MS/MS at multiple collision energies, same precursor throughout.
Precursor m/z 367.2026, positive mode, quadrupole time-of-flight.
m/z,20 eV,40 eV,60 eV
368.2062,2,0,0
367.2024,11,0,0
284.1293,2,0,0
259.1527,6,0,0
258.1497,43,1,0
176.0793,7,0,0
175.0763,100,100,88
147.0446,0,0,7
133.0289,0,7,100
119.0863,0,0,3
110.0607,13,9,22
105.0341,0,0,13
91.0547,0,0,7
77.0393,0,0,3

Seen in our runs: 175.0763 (C11H11O2+) tops the low-energy scan, 133.0289 (C8H5O2+) tops the high-energy scan.
1. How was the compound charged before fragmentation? [M+H]+
2. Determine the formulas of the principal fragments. 258.1497 C16H20NO2+; 175.0763 C11H11O2+; 133.0289 C8H5O2+; 110.0607 C6H8NO+; 105.0341 C7H5O+
3. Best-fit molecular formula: C22H26N2O3
4. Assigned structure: Cc1cnccc1OC1CCN(C(=O)c2cccc3c2OCC3(C)C)CC1
